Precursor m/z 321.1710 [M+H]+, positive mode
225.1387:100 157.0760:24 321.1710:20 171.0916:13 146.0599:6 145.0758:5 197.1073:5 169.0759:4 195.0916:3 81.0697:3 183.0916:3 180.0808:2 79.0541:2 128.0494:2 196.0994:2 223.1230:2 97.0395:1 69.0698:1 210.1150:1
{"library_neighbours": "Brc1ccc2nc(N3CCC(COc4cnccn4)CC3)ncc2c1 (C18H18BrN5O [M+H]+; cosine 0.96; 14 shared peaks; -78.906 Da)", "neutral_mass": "320.1637", "candidate_formulas": "C19H20N4O (0.0 ppm), C11H21F5N4O (+0.5 ppm), C11H22ClFN8 (-0.9 ppm), C19H28S2 (+1.5 ppm), C8H23ClF2N8O (-4.4 ppm); 15 CHNOPSFCl formulas within 5 ppm", "formula": "C19H20N4O", "fragments": "225.1387 C15H17N2+; 197.1073 C13H13N2+; 195.0916 C13H11N2+; 171.0916 C11H11N2+; 169.0759 C11H9N2+; 157.0760 C10H9N2+; 146.0599 C9H8NO+; 145.0758 C9H9N2+", "instrument": "Orbitrap ID-X", "collision_energy": "merged NCE 20/30/60"}
